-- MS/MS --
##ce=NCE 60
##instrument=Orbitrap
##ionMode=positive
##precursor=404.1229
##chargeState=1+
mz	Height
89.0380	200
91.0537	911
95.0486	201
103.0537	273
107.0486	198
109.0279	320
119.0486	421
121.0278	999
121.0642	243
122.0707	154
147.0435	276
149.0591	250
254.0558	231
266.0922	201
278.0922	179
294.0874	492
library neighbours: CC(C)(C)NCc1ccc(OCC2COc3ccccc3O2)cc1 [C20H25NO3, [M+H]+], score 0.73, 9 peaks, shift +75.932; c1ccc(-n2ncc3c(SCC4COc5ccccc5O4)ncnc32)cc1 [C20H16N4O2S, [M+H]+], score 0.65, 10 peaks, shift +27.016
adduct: [M+H]+
formula: C22H17N3O5
rdbe: 16
smiles: O=C(Nc1cnn(CC2COc3ccccc3O2)c1)c1cc(=O)c2ccccc2o1
